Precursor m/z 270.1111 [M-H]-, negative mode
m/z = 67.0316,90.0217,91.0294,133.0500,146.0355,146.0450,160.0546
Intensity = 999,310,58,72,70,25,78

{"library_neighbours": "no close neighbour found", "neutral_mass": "271.1182", "candidate_formulas": "C12H13N7O (+0.8 ppm), C9H22FN3OS2 (-1.7 ppm), C11H23ClFNOS (+4.0 ppm), C7H19FN5O3P (-9.5 ppm); 22 CHNOPSFCl formulas within 10 ppm", "formula": "C12H13N7O", "fragments": "146.0355 C7H4N3O-, 133.0500 C6H5N4-, 91.0294 C5H3N2-", "smiles": "c1cn(CCNC(=O)c2cnc3c(c2)nnn3C)cn1", "instrument": "Bruker timsTOF Pro 2", "collision_energy": "40 eV", "ccs": "165.8"}
